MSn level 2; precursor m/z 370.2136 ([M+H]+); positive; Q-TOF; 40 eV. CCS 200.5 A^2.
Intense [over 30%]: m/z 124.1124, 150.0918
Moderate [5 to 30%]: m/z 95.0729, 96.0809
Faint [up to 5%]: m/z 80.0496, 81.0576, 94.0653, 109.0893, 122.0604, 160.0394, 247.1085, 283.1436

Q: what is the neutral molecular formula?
C21H27N3O3
Contained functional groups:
amide, benzene ring, morpholine
Suggested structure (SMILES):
CCn1c(C)cc(C(=O)Nc2cccc(C(=O)N3CCOCC3)c2C)c1C
Proposed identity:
1-ethyl-2,5-dimethyl-N-[2-methyl-3-(morpholine-4-carbonyl)phenyl]-1H-pyrrole-3-carboxamide
